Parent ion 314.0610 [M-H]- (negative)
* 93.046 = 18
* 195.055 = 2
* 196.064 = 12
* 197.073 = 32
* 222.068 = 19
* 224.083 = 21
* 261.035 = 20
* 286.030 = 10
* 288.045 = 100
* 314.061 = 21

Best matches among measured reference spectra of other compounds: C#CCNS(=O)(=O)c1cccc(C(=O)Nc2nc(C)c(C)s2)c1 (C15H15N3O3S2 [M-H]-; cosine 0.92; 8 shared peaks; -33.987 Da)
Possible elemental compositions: C15H13N3O3S (+1.6 ppm), C12H14FN3O4S (-2.0 ppm), C16H14NO4P (+7.1 ppm), C15H16ClF2NS (+7.2 ppm), C7H12ClF2N7O3 (+7.8 ppm); 62 CHNOPSFCl formulas within 10 ppm
Molecular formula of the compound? C15H13N3O3S
Q: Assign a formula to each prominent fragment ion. 288.045 C13H10N3O3S-, 261.035 C12H9N2O3S-, 197.073 C12H9N2O-, 196.064 C12H8N2O-, 93.046 C5H5N2-
Rings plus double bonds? 11
Give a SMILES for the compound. C#CCNS(=O)(=O)c1cccc(C(=O)Nc2ccncc2)c1
State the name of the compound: 3-[(prop-2-yn-1-yl)sulfamoyl]-N-(pyridin-4-yl)benzamide
Which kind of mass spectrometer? Bruker timsTOF Pro 2
CE: 20 eV
Collision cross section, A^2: 173.2
